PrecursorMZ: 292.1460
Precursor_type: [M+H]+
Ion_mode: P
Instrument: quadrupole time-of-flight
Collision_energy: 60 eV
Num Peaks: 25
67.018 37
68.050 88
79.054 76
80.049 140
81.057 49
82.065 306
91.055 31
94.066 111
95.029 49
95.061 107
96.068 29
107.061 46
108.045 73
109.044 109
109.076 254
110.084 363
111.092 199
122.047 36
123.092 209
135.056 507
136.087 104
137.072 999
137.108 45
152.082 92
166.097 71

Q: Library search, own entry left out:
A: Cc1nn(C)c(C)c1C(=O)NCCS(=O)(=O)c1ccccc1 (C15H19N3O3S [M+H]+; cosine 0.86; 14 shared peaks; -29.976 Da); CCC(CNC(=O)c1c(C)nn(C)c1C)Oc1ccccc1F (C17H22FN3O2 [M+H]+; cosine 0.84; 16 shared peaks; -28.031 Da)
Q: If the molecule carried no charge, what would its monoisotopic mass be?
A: 291.1383
Q: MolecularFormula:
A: C15H18FN3O2
Q: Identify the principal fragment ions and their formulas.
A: 135.056 C7H7N2O+, 111.092 C6H11N2+, 110.084 C6H10N2+, 109.076 C6H9N2+, 80.049 C5H6N+
Q: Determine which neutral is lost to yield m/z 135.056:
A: C8H12FNO
Q: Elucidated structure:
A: Cc1nn(C)c(C)c1C(=O)NCCOc1cccc(F)c1
